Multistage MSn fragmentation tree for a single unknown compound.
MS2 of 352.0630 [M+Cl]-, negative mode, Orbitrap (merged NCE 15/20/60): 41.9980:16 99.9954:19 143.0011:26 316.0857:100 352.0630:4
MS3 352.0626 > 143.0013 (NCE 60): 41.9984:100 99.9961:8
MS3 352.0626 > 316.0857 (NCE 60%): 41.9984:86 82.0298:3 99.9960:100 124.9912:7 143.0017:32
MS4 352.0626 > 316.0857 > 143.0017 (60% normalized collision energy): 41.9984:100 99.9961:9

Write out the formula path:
C16H16Cl2N3O2- -(C11H12ClNO)-> C5H4ClN2O-
C16H16Cl2N3O2- -(ClH)-> C16H15ClN3O2- -(C11H11NO)-> C5H4ClN2O-
{"formula": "C16H16ClN3O2", "smiles": "O=C1CCC(NC(=O)c2cc(Cl)c[nH]2)C(c2ccccc2)N1", "name": "rac-4-chloro-N-[(2R,3S)-6-oxo-2-phenylpiperidin-3-yl]-1H-pyrrole-2-carboxamide"}
